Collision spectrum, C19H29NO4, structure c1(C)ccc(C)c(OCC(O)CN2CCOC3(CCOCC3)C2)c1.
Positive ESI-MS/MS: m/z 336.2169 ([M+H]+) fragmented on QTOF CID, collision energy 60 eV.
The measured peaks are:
77.0397 <41> = C6H5+,
79.0551 <37> = C6H7+,
82.0663 <26> = C5H8N+,
91.0552 <23> = C7H7+,
94.0662 <32> = C6H8N+,
96.0818 <26> = C6H10N+,
97.0657 <35> = C6H9O+,
105.0707 <100> = C8H9+,
112.0765 <54> = C6H10NO+,
125.0842 <28> = C7H11NO+,
130.0869 <31> = C6H12NO2+,
140.1079 <36> = C8H14NO+
